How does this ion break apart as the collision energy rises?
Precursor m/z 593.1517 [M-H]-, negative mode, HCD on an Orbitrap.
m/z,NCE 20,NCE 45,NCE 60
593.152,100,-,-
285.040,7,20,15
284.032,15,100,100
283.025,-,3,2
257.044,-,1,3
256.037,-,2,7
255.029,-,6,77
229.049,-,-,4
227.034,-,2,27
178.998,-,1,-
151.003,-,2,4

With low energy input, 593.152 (C27H29O15-) is the prominent product ion; with high energy input, 284.032 (C15H8O6-) is.
1. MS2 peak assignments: 285.040 C15H9O6-, 284.032 C15H8O6-, 255.029 C14H7O5-
2. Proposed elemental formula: C27H30O15
3. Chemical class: Flavonoids
4. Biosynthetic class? Shikimates and Phenylpropanoids; Flavonoids
5. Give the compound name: Kaempferol-3-O-glucosyl(1-2)rhamnoside
6. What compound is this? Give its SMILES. CC1OC(Oc2c(-c3ccc(O)cc3)oc3cc(O)cc(O)c3c2=O)C(OC2OC(CO)C(O)C(O)C2O)C(O)C1O
